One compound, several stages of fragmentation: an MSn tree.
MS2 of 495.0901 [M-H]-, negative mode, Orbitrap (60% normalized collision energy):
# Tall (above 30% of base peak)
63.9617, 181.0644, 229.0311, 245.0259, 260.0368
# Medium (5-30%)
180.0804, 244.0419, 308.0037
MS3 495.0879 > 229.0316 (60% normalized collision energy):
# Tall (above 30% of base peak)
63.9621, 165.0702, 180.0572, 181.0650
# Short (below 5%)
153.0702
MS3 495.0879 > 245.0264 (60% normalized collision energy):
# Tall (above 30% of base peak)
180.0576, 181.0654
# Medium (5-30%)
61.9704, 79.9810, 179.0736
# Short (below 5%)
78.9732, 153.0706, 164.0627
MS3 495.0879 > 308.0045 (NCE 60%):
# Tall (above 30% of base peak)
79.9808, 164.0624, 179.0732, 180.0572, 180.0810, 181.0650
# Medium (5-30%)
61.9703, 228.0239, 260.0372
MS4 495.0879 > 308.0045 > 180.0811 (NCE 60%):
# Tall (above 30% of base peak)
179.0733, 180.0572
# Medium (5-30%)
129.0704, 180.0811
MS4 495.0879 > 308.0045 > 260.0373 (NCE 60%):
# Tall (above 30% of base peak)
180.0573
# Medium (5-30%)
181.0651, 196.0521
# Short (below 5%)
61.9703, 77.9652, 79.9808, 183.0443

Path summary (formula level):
C21H23N2O8S2- -(C8H13NO4)-> C13H10NO4S2- -(OS)-> C13H10NO3S-
{"formula": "C21H24N2O8S2", "smiles": "CCC(NS(=O)(=O)c1ccc2c(c1)Cc1cc(S(=O)(=O)NC(CC)C(=O)O)ccc1-2)C(=O)O"}
